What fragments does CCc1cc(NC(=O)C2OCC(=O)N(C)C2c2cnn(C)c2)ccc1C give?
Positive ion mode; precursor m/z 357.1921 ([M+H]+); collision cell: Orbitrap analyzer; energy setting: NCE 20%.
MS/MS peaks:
(196.1083) 100 <C9H14N3O2+>; (114.0551) 80 <C5H8NO2+>; (222.0878) 30 <C10H12N3O3+>; (268.1450) 9 <C16H18N3O+>; (138.1028) 8 <C7H12N3+>; (357.1922) 6 <C19H25N4O3+>; (275.1396) 6 <C15H19N2O3+>; (194.0928) 5 <C9H12N3O2+>; (83.0604) 3 <C4H7N2+>; (244.0972) 3 <C14H14NO3+>; (162.0916) 3 <C10H12NO+>; (124.0871) 3 <C6H10N3+>.
